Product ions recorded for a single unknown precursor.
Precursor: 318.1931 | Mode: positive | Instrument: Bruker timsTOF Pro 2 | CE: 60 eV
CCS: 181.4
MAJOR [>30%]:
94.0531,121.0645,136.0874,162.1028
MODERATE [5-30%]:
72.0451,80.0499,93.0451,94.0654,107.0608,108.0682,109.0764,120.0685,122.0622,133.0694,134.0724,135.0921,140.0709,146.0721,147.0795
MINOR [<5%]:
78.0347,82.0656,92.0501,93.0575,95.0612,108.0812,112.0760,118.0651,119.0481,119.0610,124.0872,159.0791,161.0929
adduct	[M+H]+
formula	C16H23N5O2
groups	amide, lactam, pyrimidine
smiles	CCc1cc(N2CC(N3CC(C(=O)N(C)C)CC3=O)C2)ncn1
